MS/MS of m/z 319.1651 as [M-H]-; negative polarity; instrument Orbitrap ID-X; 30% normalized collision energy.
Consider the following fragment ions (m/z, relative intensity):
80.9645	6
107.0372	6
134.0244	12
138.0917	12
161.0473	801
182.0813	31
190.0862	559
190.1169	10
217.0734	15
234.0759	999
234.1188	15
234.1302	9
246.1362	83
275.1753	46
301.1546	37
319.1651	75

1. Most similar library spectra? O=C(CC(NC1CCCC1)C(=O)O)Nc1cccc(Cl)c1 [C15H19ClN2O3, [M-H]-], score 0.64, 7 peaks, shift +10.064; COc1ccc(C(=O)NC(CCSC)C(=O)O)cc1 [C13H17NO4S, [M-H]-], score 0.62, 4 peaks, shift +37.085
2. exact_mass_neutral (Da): 320.1736
3. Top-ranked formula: C17H24N2O4
4. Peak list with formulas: 275.1753 C16H23N2O2-; 246.1362 C14H18N2O2-; 234.0759 C12H12NO4-; 190.0862 C11H12NO2-; 161.0473 C9H7NO2-
5. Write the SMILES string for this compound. CCOc1ccc(NC(=O)CC(C(=O)O)N2CCCCC2)cc1
